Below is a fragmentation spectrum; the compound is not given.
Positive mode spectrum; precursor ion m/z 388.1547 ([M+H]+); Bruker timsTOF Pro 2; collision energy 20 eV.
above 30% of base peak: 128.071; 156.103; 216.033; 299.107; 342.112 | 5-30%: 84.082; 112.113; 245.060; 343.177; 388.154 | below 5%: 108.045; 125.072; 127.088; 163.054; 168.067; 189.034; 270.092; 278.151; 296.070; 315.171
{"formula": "C16H25N3O6S", "smiles": "c1(S(=O)(=O)NC2CCN(C(=O)OCC)CC2)cc(C(=O)OCC)n(C)c1"}
